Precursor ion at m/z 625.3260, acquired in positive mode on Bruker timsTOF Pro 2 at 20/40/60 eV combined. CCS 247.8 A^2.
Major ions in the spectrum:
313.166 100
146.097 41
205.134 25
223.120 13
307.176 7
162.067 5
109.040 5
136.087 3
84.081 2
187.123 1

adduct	[2M+H]+
formula	C17H20N4O2
precursor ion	C34H41N8O4+
rdbe	10
smiles	Cc1cc(C(=O)N(C)C2CCCN(c3ccccc3)C2=O)[nH]n1
